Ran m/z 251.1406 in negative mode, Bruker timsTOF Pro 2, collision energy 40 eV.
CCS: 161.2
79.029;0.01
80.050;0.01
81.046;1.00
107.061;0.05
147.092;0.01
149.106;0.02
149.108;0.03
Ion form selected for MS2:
[M-H]-
Candidate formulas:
C13H20N2O3 (+1.9 ppm), C11H22F2N2S (+2.8 ppm), C8H21ClN6O (+5.3 ppm), C13H23ClF2 (+8.9 ppm); 10 CHNOPSFCl formulas within 10 ppm
Which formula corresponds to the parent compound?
C13H20N2O3
Major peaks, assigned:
149.108 C9H13N2-, 107.061 C6H7N2-, 81.046 C4H5N2-
Sum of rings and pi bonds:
5
Connectivity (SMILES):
Cc1cnn(C(C)(CC2CCOCC2)C(=O)O)c1
